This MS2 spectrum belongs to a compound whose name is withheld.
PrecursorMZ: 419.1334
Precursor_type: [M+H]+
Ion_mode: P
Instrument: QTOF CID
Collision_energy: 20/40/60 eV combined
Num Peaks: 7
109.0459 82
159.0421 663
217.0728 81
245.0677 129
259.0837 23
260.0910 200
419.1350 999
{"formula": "C20H17F3N4O3", "smiles": "COc1cc2c(cc1OC)n(Cc1cccc(C(F)(F)F)c1)c(=O)n1nc(C)nc21"}
